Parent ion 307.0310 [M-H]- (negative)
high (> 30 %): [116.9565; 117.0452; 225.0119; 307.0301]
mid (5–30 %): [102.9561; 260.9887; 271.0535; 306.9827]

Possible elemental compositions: C10H3F3N8O (+0.3 ppm), C14H13ClN2O2S (-1.1 ppm), C11H8N4O7 (-3.3 ppm), C16H14Cl2O2 (+3.9 ppm), C15H14ClO3P (+4.4 ppm); 43 CHNOPSFCl formulas within 5 ppm
Provide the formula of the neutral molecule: C14H13ClN2O2S
Annotate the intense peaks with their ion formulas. 271.0535 C14H11N2O2S-, 260.9887 C12H6ClN2OS-, 117.0452 C7H5N2-, 116.9565 C4H2ClS-
Write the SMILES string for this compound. CCOc1ccccc1C=NNC(=O)c1ccc(Cl)s1
MS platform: Orbitrap ID-X
Collision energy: NCE 20%
